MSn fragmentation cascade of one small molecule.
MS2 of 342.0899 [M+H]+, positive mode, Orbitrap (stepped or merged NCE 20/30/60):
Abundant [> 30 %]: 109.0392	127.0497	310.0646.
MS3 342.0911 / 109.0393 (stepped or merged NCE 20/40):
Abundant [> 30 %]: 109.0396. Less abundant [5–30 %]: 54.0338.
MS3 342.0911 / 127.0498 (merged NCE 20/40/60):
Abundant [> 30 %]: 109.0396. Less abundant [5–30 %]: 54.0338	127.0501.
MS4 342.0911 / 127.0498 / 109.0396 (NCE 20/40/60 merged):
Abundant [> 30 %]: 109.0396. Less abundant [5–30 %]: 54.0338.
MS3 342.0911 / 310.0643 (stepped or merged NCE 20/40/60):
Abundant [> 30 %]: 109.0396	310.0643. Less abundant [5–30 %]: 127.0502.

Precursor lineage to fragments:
C17H16N3O3S+, minus C12H11NO2S gives C5H5N2O+
C17H16N3O3S+, minus CH4O gives C16H12N3O2S+
- Composition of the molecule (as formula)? C17H15N3O3S
- Structure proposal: COC(=O)c1sc(-c2ccccc2)cc1NC(=O)c1ccn(C)n1
